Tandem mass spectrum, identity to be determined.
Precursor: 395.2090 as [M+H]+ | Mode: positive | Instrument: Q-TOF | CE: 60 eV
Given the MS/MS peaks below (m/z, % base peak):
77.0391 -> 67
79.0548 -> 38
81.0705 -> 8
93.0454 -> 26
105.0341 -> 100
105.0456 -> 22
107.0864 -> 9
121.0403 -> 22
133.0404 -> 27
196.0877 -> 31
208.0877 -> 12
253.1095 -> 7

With [M+H]+ as the ion type, we get M = 395.2090 - 1.0073 = 394.2017.
Formula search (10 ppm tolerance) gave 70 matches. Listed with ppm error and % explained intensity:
C20H31N2O4P -1.1 ppm, 100%
C21H31ClN2O3 -1.5 ppm, 98%
C22H26N4O3 +3.1 ppm, 100%
Fragment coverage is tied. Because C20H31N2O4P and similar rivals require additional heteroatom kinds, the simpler C22H26N4O3 is chosen (+3.1 ppm; RDBE 12).
Fragment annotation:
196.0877 C12H10N3+, loss of C10H17NO3
133.0404 C7H5N2O+, loss of C15H22N2O2
105.0341 C7H5O+, loss of C15H22N4O2; benzoyl
79.0548 C6H7+, loss of C16H20N4O3
77.0391 C6H5+, loss of C16H22N4O3; phenyl
Observed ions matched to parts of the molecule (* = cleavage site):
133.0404 *CC(=O)Nc1ccc(*)nc1
105.0341 *C(=O)c1ccccc1
79.0548 *c1ccccc1
77.0391 *c1ccccc1
The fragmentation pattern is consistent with O=C(CCC1CCCC1)NCC(=O)Nc1ccc(NC(=O)c2ccccc2)nc1, formula C22H26N4O3.
